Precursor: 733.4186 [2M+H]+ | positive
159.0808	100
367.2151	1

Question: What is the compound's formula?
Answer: C21H26N4O2
Question: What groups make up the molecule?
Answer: lactam; secondary amine; benzene ring; furan; pyrazole
Question: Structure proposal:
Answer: Cc1cc2cc(CNCC3CC(=O)N(C)C3c3cnn(C)c3)oc2cc1C
Question: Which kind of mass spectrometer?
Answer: Bruker timsTOF Pro 2
Question: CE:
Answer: 40 eV
Question: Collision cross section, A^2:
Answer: 273.8
